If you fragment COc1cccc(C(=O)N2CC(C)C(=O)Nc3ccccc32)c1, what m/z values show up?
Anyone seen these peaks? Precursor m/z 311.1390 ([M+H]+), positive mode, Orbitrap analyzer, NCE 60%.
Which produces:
strong (>30%): 95.0488 [C6H7O+] 125.0594 135.0438 [C8H7O2+] 135.0551 [C7H7N2O+]
medium (5-30%): 79.0539 [C6H7+] 92.0254 [C6H4O+] 105.0444 [C6H5N2+]
weak (<5%): 53.0384 [C4H5+] 77.0384 [C6H5+] 159.0914 [C10H11N2+] 182.0840 [C12H10N2+]
